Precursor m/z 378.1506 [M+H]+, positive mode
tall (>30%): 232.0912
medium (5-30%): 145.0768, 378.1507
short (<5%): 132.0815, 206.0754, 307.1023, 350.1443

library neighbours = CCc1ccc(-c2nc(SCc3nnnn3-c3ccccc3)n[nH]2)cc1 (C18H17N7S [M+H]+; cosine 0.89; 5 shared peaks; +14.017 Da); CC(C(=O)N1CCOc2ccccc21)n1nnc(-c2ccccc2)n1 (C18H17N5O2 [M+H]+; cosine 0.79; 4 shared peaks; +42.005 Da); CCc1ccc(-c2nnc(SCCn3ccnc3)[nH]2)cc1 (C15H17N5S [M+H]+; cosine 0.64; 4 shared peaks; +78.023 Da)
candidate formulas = C14H23N3O9 (-0.3 ppm), C19H19N7S (+2.8 ppm), C16H23N7S2 (-6.1 ppm); 98 CHNOPSFCl formulas within 10 ppm
formula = C19H19N7S
fragments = 232.0912 C12H14N3S+; 206.0754 C10H12N3S+
rdbe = 14
smiles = CCc1ccc(-c2nnc(SC(C)c3nnnn3-c3ccccc3)[nH]2)cc1
name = 5-(1-{[5-(4-ethylphenyl)-4H-1,2,4-triazol-3-yl]sulfanyl}ethyl)-1-phenyl-1H-1,2,3,4-tetrazole
instrument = Bruker timsTOF Pro 2
collision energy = 20 eV
ccs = 195.3
